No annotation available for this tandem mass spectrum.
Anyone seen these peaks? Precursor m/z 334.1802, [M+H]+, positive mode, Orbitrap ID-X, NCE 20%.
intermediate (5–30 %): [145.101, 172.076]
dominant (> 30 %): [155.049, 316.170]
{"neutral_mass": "333.1729", "precursor_ion": "C22H24NO2+", "fragments": "316.170 C22H22NO+; 172.076 C11H10NO+; 155.049 C11H7O+; 145.101 C11H13+", "neutral_losses": "H2O (water) to 316.170", "formula": "C22H23NO2", "rdbe": "12", "groups": "amide, alcohol, benzene ring", "smiles": "CC(O)(CCc1ccccc1)CNC(=O)c1cccc2ccccc12"}
